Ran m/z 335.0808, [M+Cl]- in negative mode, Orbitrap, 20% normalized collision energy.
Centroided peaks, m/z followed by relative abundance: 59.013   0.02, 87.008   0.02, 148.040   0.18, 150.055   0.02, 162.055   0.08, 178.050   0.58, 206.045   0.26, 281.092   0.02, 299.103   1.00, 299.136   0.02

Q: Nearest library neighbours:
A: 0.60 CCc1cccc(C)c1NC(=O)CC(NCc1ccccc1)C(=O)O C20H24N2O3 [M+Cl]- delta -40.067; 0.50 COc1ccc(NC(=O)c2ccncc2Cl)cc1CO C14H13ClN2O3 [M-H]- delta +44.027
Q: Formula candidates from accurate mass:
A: C16H16N2O4 (+1.3 ppm), C9H22ClN4O3P (-1.4 ppm), C11H19F3N2O2S (-1.8 ppm), C13H20ClF3O2 (+3.4 ppm), C11H17ClN6O2 (+4.2 ppm); 21 CHNOPSFCl formulas within 5 ppm
Q: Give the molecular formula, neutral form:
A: C16H16N2O4
Q: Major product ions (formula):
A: 299.103 C16H15N2O4-
Q: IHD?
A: 10
Q: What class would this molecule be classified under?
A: Benzene and substituted derivatives
Q: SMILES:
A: c1cccc(NC(=O)C(O)C(O)C(=O)Nc2ccccc2)c1
